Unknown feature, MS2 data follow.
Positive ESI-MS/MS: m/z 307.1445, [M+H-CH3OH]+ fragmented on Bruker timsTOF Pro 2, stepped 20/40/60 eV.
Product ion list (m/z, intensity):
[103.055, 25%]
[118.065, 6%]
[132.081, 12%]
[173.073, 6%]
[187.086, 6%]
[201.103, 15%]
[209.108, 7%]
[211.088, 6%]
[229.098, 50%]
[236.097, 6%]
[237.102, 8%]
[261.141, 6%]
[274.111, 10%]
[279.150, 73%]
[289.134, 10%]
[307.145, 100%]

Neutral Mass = 338.1630
Precursor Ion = C19H19N2O2+
Fragments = 279.150 C18H19N2O+, 229.098 C13H13N2O2+, 201.103 C12H13N2O+, 132.081 C9H10N+, 103.055 C8H7+
Neutral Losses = CO (carbon monoxide) to 279.150, C6H6 (benzene) to 229.098
Formula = C20H22N2O3
Rdbe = 11
Groups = amide; lactam; methoxy; benzene ring
Name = 2-methoxy-N-(2-oxo-2,3,4,5-tetrahydro-1H-1-benzazepin-7-yl)-2-phenylpropanamide
Smiles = COC(C)(C(=O)Nc1ccc2c(c1)CCCC(=O)N2)c1ccccc1
